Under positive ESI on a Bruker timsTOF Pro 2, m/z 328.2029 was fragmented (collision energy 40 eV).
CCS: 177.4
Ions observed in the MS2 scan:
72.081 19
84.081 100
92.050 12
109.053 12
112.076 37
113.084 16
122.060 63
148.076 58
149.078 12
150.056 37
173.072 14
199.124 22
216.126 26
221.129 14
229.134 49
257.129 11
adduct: [M+H]+
formula: C19H25N3O2
smiles: N#CC1CCCC(Nc2cccc(OCC(=O)N3CCCC3)c2)C1
